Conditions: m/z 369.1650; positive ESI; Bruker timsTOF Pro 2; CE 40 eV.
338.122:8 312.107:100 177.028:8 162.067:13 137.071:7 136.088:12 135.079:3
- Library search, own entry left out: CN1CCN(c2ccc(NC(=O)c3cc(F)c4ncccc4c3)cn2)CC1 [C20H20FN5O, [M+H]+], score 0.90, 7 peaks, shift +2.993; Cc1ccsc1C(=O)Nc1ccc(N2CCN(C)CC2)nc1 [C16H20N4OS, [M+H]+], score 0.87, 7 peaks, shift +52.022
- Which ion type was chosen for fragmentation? [M+H]+
- Possible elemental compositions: C11H25FN8OS2 (+0.1 ppm), C18H23ClF2N4 (-0.6 ppm), C16H19F3N6O (+1.3 ppm), C12H21N10O2P (-2.5 ppm), C16H25ClN6S (+7.4 ppm); 82 CHNOPSFCl formulas within 10 ppm
- what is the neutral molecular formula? C16H19F3N6O
- Deduce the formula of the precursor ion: C16H20F3N6O+
- What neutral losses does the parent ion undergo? CH5N (methylamine) to 338.122
- Predicted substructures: amide; tertiary amine; pyridine; piperazine; pyrazole; trifluoromethyl
- What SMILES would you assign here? CN1CCN(c2ccc(NC(=O)c3cnn(CC(F)(F)F)c3)cn2)CC1
- Name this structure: N-[6-(4-methylpiperazin-1-yl)pyridin-3-yl]-1-(2,2,2-trifluoroethyl)-1H-pyrazole-4-carboxamide
